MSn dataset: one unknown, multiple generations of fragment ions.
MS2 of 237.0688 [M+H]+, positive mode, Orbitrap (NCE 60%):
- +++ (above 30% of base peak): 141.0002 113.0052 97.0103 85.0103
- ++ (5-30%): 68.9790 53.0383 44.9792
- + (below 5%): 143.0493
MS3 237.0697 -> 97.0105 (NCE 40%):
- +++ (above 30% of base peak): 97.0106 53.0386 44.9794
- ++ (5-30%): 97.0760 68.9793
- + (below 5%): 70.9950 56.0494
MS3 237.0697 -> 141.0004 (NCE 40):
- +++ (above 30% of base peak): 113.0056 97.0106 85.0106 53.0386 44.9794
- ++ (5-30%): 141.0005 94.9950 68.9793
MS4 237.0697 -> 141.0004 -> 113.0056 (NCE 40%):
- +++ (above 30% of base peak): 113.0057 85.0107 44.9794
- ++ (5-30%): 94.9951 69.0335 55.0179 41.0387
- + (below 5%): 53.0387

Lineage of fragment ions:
C11H13N2O2S+ -(C6H8N2O2)-> C5H5S+
C11H13N2O2S+ -(C5H8N2)-> C6H5O2S+ -(CO)-> C5H5OS+
- State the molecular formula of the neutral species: C11H12N2O2S
- Which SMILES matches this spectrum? Cc1cc(C)n(Cc2ccc(C(=O)O)s2)n1
